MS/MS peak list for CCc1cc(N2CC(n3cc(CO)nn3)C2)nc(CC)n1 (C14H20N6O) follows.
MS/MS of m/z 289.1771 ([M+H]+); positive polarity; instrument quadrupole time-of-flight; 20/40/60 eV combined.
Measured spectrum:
strong (>30%): 163.121 261.169
medium (5-30%): 161.095 190.134
